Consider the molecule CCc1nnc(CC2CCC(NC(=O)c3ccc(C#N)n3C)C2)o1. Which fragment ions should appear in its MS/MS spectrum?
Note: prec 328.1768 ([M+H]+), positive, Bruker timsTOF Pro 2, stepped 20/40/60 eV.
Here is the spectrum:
78.035:9[C5H4N+] 105.045:7[C6H5N2+] 107.061:2[C6H7N2+] 113.072:12[C5H9N2O+] 126.092:3[C7H12NO+] 133.040:100[C7H5N2O+] 179.119:56[C10H15N2O+] 222.124:87[C11H16N3O2+] 328.177:16[C17H22N5O2+]
